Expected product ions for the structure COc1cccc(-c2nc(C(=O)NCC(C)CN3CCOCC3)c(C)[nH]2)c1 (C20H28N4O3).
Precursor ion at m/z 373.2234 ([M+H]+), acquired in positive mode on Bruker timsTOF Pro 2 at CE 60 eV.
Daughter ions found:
- dominant (> 30 %): 215.083 [C12H11N2O2+]
- intermediate (5–30 %): 214.099 [C12H12N3O+]; 200.060; 199.075; 174.056; 172.066; 171.080; 160.077
Collision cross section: 197.5
